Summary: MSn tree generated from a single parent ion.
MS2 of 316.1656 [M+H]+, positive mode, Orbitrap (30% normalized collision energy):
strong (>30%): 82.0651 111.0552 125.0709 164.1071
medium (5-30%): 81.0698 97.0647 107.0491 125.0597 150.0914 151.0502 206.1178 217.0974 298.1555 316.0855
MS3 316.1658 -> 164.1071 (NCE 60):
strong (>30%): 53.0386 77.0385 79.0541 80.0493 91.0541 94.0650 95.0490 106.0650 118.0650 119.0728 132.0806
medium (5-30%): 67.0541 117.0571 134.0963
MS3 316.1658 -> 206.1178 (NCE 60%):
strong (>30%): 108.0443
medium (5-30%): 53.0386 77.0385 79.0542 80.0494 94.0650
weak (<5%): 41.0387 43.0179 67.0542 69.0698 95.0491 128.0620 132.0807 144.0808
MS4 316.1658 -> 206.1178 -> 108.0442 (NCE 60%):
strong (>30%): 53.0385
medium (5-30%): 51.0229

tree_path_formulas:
C17H22N3O3+ -(C7H8N2O2)-> C10H14NO+
Formula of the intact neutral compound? C17H21N3O3. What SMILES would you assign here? COc1ncccc1NC(=O)CC1(n2cccc2)CCOCC1. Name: EiM08-38832.
